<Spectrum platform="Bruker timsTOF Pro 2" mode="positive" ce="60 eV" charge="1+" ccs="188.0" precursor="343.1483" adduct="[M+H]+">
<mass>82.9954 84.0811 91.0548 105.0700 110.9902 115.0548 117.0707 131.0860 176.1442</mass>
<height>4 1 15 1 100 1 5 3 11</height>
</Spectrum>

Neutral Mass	342.1402
Precursor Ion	C19H23N2O2S+
Diagnostic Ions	91.0548 = benzyl/tropylium
Formula	C19H22N2O2S
Groups	amide, benzene ring, piperidine, thiophene
Smiles	c1csc(C(=O)NCC(=O)N2CCC(Cc3ccccc3)CC2)c1
